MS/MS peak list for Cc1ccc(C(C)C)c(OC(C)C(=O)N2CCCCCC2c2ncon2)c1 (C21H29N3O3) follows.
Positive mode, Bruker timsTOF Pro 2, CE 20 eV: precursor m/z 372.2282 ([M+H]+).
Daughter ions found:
(98.097 38) (C6H12N+),(135.081 2) (C9H11O+),(149.097 2) (C10H13O+)
(151.087 5) (C8H11N2O+),(166.098 14) (C8H12N3O+),(168.114 83) (C8H14N3O+)
(177.103 18),(177.128 74) (C12H17O+),(194.093 3) (C9H12N3O2+)
(194.129 9) (C10H16N3O+),(222.125 18) (C11H16N3O2+),(302.212 9) (C19H28NO2+)
(330.182 19) (C18H24N3O3+),(372.229 100) (C21H30N3O3+)
